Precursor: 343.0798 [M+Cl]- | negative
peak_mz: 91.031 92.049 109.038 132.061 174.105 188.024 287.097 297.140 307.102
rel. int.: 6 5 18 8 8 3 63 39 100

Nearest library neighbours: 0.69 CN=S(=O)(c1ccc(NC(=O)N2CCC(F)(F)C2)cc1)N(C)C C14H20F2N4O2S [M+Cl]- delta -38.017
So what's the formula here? C14H17FN4OS
Major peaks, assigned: 307.102 C14H16FN4OS-; 287.097 C14H15N4OS-; 92.049 C6H6N-
2D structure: O=C(NCC1CC(F)CN1Cc1nccs1)c1ccc[nH]1
Instrument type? Bruker timsTOF Pro 2
CE: 20/40/60 eV combined
CCS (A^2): 179.3
